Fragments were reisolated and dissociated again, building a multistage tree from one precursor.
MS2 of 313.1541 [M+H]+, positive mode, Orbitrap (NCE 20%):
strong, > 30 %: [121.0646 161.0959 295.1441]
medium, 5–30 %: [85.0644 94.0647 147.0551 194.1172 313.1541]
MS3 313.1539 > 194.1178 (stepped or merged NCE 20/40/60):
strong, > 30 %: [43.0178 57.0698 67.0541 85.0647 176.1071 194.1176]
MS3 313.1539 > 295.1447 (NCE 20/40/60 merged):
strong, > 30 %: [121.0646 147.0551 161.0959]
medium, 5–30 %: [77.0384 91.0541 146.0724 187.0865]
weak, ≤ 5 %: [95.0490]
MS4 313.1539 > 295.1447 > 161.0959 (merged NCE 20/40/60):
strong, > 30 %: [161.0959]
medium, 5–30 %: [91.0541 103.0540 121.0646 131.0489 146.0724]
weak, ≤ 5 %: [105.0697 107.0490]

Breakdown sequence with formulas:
C18H21N2O3+ -(C7H5NO)-> C11H16NO2+
C18H21N2O3+ -(H2O)-> C18H19N2O2+ -(C7H6N2O)-> C11H13O+
Molecular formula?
C18H20N2O3
Structure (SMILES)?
COc1ccc(CC(C)(O)CNc2nc3ccccc3o2)cc1
